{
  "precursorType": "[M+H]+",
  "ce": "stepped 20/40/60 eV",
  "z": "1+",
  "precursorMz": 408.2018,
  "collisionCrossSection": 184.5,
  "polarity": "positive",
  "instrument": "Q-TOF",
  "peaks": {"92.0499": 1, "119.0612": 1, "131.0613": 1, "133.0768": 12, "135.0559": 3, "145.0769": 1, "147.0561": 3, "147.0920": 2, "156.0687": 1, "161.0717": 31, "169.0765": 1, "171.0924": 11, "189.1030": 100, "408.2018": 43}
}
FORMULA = C20H24F3N5O
SMILES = FC(F)(F)c1ccnn1C1CCCN(C(=O)c2cccnc2N2CCCCC2)C1
NAME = 2-(piperidin-1-yl)-3-{3-[5-(trifluoromethyl)-1H-pyrazol-1-yl]piperidine-1-carbonyl}pyridine
